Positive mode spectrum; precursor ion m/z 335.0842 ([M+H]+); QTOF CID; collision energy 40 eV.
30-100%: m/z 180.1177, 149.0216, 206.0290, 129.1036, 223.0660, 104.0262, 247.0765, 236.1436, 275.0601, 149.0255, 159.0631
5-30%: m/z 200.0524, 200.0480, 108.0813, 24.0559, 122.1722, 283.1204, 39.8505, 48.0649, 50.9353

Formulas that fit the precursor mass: C16H12F2N2O4 (+1.2 ppm), C13H13F3N2O5 (-2.2 ppm), C11H21ClF2N2OS2 (+5.2 ppm); 100 CHNOPSFCl formulas within 10 ppm. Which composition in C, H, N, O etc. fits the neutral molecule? C16H12F2N2O4. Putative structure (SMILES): C(C)(=O)Nc1cc(NC(=O)c2cccc(C(=O)O)c2)c(F)cc1F.
